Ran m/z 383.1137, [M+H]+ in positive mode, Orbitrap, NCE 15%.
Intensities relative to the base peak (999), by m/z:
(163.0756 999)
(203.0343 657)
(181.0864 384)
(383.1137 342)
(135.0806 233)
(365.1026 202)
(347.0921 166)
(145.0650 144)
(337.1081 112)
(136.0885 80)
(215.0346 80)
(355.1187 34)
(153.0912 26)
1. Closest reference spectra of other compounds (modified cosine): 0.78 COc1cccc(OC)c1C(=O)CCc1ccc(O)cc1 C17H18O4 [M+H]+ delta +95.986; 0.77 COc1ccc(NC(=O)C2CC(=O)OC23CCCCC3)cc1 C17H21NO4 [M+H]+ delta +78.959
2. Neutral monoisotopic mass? 382.1053
3. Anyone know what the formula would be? C21H18O7
4. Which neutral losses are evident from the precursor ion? H2O (water) to 365.1026; H4O2 (two waters) to 347.0921; CH2O2 (formic acid (or H2O + CO)) to 337.1081
5. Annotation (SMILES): CC1=CC(CC2(C)OC2COc2c3occc3cc3ccc(=O)oc23)OC1=O
6. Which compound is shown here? 2',3'-Epoxyindicolactone
